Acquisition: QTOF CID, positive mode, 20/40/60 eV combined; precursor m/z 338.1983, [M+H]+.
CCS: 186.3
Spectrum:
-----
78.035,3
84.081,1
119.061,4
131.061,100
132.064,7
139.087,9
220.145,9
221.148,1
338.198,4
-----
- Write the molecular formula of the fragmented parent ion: C19H24N5O+
- Formula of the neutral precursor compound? C19H23N5O
- Compute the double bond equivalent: 11
- Groups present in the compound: tertiary amine; pyridine; piperidine; imidazole
- Candidate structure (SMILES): c1ccn2c(CN3CCCCC3c3nnc(C4CCC4)o3)cnc2c1
